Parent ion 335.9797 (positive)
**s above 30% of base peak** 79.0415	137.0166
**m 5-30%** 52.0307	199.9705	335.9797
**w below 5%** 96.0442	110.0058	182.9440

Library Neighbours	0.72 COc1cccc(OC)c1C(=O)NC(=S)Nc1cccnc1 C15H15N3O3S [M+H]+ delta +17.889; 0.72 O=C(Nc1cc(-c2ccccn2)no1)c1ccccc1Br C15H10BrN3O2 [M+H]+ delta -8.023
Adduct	[M+H]+
Neutral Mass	334.9728
Formula	C13H10BrN3OS
Smiles	c1(Br)ccccc1C(=O)NC(=S)Nc1ccccn1
Instrument	Orbitrap ID-X, MSn scans merged into one pseudo-MS2
Collision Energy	NCE 15/20/40/60 merged
